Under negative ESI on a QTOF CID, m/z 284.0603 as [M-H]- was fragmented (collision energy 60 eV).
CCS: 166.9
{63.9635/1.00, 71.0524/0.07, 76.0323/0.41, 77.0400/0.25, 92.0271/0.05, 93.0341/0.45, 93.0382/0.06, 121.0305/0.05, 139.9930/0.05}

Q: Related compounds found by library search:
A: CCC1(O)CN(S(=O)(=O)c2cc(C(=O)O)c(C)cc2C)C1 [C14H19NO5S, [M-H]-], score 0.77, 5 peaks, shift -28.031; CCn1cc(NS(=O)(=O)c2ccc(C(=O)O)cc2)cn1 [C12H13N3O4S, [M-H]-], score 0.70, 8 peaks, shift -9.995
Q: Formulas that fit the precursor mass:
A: C12H15NO5S (+1.7 ppm), C15H12ClN3O (+2.4 ppm), C13H17ClNO2P (-3.4 ppm), C7H16ClN5O3S (+4.7 ppm); 34 CHNOPSFCl formulas within 10 ppm
Q: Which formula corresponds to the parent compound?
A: C12H15NO5S
Q: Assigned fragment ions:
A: 139.9930 C6H4O2S-, 93.0341 C6H5O-, 77.0400 C6H5-, 76.0323 C6H4-, 63.9635 O2S-
Q: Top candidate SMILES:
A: CCC1(O)CN(S(=O)(=O)c2ccc(C(=O)O)cc2)C1
